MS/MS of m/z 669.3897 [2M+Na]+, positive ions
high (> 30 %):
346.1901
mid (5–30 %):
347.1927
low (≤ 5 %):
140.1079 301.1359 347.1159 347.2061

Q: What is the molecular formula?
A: C20H25N3O
Q: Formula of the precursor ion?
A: C40H50N6NaO2+
Q: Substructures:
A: amide, tertiary amine, benzene ring, pyridine, piperidine
Q: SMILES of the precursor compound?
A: c1ccc(-c2cncc(C(=O)N3CCCCC3CN(C)C)c2)cc1
Q: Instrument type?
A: Bruker timsTOF Pro 2
Q: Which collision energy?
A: 60 eV
Q: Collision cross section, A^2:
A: 260.9
